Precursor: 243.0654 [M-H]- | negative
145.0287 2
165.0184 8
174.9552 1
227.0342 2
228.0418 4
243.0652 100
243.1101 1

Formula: C14H12O4. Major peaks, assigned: 228.0418 C13H8O4-, 165.0184 C8H5O4-. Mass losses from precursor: CH3 (a methyl radical) to 228.0418, C6H6 (benzene) to 165.0184. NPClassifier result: Polyketides; Phloroglucinols; Acyl phloroglucinols. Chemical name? Cotoin. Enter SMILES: COc1cc(O)c(C(=O)c2ccccc2)c(O)c1. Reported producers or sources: Garcinia virgata. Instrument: Orbitrap ID-X. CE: 20% (normalized).
